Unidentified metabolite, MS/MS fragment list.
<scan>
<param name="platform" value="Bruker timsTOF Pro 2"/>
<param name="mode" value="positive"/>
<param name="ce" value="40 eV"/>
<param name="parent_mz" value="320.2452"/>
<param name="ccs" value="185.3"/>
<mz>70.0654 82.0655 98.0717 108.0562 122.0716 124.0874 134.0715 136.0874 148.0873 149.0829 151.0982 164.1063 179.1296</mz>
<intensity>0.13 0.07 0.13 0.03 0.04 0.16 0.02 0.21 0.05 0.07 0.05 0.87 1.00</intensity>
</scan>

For [M+H]+ the neutral molecule weighs 320.2452 - 1.0073 = 319.2379.
Candidates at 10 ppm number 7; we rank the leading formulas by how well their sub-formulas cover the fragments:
C17H29N5O +2.2 ppm, 100%
C15H34N3O2P -2.9 ppm, 51%
C16H33NO5 +6.4 ppm, 46%
C16H34ClN3O -3.5 ppm, 44%
C14H30FN5O2 -1.3 ppm, 15%
Scoring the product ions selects C17H29N5O (mass error +2.2 ppm, RDBE 6).
Given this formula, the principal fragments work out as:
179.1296 C9H15N4+, loss of C8H15NO
164.1063 C10H14NO+, loss of C7H16N4
136.0874 C7H10N3+, loss of C10H20N2O
124.0874 C6H10N3+, loss of C11H20N2O
98.0717 C4H8N3+, loss of C13H22N2O
82.0655 C5H8N+, loss of C12H22N4O
70.0654 C4H8N+, loss of C13H22N4O
Compound: 1-(2-ethylpiperidin-1-yl)-2-[4-(5-methyl-1H-pyrazol-3-yl)piperazin-1-yl]ethan-1-one. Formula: C17H29N5O. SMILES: CCC1CCCCN1C(=O)CN1CCN(c2cc(C)[nH]n2)CC1.
